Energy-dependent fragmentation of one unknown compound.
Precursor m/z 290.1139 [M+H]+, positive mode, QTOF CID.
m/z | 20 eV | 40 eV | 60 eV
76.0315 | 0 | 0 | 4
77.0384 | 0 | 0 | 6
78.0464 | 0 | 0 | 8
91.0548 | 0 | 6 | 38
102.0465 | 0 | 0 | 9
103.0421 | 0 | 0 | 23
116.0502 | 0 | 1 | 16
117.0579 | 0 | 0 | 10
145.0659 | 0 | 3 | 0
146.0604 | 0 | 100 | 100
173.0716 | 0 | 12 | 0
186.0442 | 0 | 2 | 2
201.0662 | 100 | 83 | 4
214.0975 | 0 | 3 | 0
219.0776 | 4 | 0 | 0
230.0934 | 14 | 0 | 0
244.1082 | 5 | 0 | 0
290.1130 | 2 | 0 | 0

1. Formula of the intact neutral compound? C14H15N3O4
2. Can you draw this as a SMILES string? COC(=O)CNC(=O)c1cc(-c2ccc(OC)cc2)n[nH]1
